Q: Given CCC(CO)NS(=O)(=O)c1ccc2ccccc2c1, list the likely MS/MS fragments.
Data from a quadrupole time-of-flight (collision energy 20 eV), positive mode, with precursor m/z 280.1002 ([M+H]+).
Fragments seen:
72.081 | 12 = C4H10N+
127.055 | 69 = C10H7+
144.081 | 4
147.027 | 2 = C9H7S+
155.060 | 8
191.016 | 100 = C10H7O2S+
193.014 | 8
208.043 | 45 = C10H10NO2S+
210.039 | 3
220.043 | 2 = C11H10NO2S+
280.101 | 3 = C14H18NO3S+
